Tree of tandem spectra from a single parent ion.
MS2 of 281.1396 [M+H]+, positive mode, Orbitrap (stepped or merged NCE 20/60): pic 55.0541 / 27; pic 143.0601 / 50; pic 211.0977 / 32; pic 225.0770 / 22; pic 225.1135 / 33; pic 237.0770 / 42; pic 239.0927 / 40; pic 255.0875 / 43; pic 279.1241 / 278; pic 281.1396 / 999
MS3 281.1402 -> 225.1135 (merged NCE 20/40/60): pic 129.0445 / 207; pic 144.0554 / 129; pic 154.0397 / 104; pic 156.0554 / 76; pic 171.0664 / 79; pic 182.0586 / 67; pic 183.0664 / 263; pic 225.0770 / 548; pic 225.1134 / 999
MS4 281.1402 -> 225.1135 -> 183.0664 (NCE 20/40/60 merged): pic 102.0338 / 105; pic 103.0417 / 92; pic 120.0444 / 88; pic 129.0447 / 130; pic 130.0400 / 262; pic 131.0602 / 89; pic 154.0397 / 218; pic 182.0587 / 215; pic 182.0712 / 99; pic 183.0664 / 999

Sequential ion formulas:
C16H17N4O+ -(C3H4O)-> C13H13N4+ -(C3H6)-> C10H7N4+
Formula	C16H16N4O
Smiles	Cc1nn2c(nc(N3CCCC3)c3ccccc32)c1C=O
Name	2-methyl-5-pyrrolidin-1-ylpyrazolo[1,5-a]quinazoline-3-carbaldehyde
